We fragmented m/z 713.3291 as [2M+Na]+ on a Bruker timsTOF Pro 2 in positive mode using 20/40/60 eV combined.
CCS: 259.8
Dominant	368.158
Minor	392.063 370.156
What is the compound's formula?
C18H23N3O4
Annotate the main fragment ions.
368.158 C18H23N3NaO4+
